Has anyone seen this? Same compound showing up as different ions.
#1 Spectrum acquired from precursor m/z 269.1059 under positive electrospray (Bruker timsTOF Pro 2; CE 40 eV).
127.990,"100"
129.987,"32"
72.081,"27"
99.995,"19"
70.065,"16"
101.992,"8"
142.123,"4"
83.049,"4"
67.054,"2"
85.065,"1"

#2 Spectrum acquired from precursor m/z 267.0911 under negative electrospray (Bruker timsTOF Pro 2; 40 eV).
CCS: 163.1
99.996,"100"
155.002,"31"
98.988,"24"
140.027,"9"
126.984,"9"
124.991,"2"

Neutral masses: 268.0986 from 269.1059 as [M+H]+; 268.0984 from 267.0911 as [M-H]-.
1. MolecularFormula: C13H17ClN2O2
2. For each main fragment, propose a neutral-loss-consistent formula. from the [M+H]+ precursor, 142.123 C8H16NO+; 127.990 C5H3ClNO+; 99.995 C4H3ClN+; 72.081 C4H10N+; 70.065 C4H8N+
3. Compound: 4-chloro-N-cyclopropyl-N-[(oxolan-3-yl)methyl]-1H-pyrrole-2-carboxamide
4. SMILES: O=C(c1cc(Cl)c[nH]1)N(CC1CCOC1)C1CC1
